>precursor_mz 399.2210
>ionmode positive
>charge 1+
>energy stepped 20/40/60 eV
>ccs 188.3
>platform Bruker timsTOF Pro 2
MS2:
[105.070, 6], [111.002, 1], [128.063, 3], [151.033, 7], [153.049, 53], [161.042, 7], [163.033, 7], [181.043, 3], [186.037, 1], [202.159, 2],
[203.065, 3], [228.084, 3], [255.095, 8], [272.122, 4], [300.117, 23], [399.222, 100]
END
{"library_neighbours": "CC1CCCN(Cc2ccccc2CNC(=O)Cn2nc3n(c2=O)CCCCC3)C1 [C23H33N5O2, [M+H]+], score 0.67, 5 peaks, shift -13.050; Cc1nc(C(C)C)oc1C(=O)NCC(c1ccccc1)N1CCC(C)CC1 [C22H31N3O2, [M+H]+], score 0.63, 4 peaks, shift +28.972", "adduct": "[M+H]+", "neutral_mass": "398.2140", "formula": "C22H30N4OS", "fragments": "300.117 C16H18N3OS+, 163.033 C8H7N2S+, 153.049 C7H9N2S+, 151.033 C7H7N2S+, 105.070 C8H9+", "rdbe": "10", "groups": "amide, tertiary amine, benzene ring, pyrrolidine, thiazole", "name": "N-({3-[(azepan-1-yl)methyl]phenyl}methyl)-1-(1,3-thiazol-2-yl)pyrrolidine-2-carboxamide", "smiles": "c1cc(CNC(=O)C2CCCN2c2nccs2)cc(CN2CCCCCC2)c1"}
